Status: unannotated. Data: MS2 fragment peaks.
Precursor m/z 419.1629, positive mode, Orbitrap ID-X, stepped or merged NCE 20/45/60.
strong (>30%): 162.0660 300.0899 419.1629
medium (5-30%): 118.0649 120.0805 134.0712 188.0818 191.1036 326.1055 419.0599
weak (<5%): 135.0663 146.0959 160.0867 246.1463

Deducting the [M+H]+ adduct from the precursor gives 419.1629 - 1.0073 = 418.1556 Da.
Searched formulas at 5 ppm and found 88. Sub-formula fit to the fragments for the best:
C22H19FN6O2 +0.6 ppm, 100%
C24H23ClN4O -1.0 ppm, 98%
C13H22N8O8 -1.0 ppm, 100%
C16H25Cl2FN8 -1.7 ppm, 100%
C19H20F2N6O3 -2.1 ppm, 100%
Fragment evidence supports C24H23ClN4O and C13H22N8O8 equally; accepted formula C24H23ClN4O at -1.0 ppm with RDBE 15.
The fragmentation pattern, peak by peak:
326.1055 C18H17ClN3O+, loss of C6H7N
300.0899 C16H15ClN3O+, loss of C8H9N
188.0818 C10H10N3O+, loss of C14H14ClN
162.0660 C8H8N3O+, loss of C16H16ClN
134.0712 C7H8N3+, loss of C17H16ClNO
120.0805 C8H10N+, loss of C16H14ClN3O
118.0649 C8H8N+, loss of C16H16ClN3O
What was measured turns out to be O=C1CC(c2cccc(Cl)c2)Cc2nc(N3CCN(c4ccccc4)CC3)ncc21, i.e. C24H23ClN4O.
